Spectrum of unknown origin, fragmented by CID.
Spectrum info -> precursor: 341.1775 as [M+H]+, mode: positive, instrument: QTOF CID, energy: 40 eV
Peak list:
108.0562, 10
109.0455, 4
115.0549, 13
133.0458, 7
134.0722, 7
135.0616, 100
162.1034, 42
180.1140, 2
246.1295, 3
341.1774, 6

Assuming [M+H]+, subtracting the adduct gives 341.1775 - 1.0073 = 340.1702 Da for the neutral.
Formula: C19H21FN4O, +0.8 ppm, RDBE 11 (one of 43 candidates at 10 ppm).
Diagnostic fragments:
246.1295 C15H17FNO+, loss of C4H5N3
135.0616 C9H8F+, loss of C10H14N4O
133.0458 C9H6F+, loss of C10H16N4O
109.0455 C7H6F+, loss of C12H16N4O; fluorobenzyl
The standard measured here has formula C19H21FN4O and structure O=C(NC1CCCN(c2cccnn2)C1)C1(c2ccccc2F)CC1.
